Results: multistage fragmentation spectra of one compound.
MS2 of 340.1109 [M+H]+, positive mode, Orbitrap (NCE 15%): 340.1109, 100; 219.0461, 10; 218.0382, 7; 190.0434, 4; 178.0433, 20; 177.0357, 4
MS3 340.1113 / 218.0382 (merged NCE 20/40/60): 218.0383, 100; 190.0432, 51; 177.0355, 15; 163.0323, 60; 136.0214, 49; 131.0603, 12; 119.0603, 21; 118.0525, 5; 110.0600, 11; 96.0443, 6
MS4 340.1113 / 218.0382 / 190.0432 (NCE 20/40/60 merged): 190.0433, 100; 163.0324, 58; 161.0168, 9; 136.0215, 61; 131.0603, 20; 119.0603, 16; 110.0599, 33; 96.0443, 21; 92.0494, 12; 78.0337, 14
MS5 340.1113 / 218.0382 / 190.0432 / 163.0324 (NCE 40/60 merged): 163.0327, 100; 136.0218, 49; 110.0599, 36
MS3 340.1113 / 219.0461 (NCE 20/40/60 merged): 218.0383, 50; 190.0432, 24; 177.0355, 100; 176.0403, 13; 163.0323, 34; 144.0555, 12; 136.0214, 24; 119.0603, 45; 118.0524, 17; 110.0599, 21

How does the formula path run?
C18H18N3O2S+, minus C8H10O gives C10H8N3OS+, minus CO gives C9H8N3S+, minus CHN gives C8H7N2S+
C18H18N3O2S+, minus C8H9O gives C10H9N3OS+
{"formula": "C18H17N3O2S", "smiles": "Cc1ccc(OCC(=O)Nc2ncc(-c3ccccn3)s2)c(C)c1"}
